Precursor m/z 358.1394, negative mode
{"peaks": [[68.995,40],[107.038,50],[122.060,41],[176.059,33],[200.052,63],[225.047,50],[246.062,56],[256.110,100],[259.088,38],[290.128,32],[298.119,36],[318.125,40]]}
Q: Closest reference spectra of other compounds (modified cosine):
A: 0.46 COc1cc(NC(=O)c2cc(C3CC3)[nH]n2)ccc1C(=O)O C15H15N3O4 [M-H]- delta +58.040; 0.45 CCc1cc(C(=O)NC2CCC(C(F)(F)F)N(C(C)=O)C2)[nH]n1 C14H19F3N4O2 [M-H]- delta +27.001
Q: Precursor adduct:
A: [M-H]-
Q: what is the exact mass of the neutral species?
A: 359.1457
Q: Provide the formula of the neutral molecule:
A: C16H20F3N3O3
Q: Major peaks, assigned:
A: 246.062 C10H9F3N2O2-, 200.052 C9H8F2NO2-, 107.038 C6H5NO-
Q: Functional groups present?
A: amide, methoxy, pyridine, piperidine, trifluoromethyl
Q: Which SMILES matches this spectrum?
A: COc1cc(C(=O)N2CC(NC(C)=O)CCC2C(F)(F)F)cc(C)n1
Q: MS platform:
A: Bruker timsTOF Pro 2
Q: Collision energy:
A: 40 eV
Q: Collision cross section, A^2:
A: 178.5
